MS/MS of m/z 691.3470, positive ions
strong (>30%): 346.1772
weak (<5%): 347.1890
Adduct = [2M+H]+
Formula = C18H23N3O4
Precursor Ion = C36H47N6O8+
Rdbe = 9
Instrument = Bruker timsTOF Pro 2
Collision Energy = 20 eV
Ccs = 271.7
